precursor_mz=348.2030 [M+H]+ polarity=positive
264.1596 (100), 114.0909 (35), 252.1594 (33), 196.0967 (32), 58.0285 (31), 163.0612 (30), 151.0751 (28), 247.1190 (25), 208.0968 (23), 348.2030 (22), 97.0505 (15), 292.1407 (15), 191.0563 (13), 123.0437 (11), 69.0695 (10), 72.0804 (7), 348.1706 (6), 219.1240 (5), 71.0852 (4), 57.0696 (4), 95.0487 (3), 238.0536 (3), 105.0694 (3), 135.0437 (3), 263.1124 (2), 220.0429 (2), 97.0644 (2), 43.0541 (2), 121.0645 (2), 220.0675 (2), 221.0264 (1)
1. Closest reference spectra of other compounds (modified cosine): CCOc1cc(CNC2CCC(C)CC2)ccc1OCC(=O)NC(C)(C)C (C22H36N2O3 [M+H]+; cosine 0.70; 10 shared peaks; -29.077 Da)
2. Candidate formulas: C17H25N5O3 (0.0 ppm), C13H29F3N3O2P (+2.2 ppm), C12H28F3N5OS (-2.7 ppm), C16H29NO7 (+3.8 ppm), C15H30N3O4P (-4.8 ppm); 13 CHNOPSFCl formulas within 5 ppm
3. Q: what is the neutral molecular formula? C17H25N5O3
4. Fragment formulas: 264.1596 C15H22NO3+; 252.1594 C14H22NO3+; 196.0967 C10H14NO3+; 114.0909 C6H12NO+; 58.0285 C2H4NO+
5. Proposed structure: CCOc1cc(CNc2ncn[nH]2)ccc1OCC(=O)NC(C)(C)C
6. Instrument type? Orbitrap ID-X
7. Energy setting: merged NCE 15/20/30/60
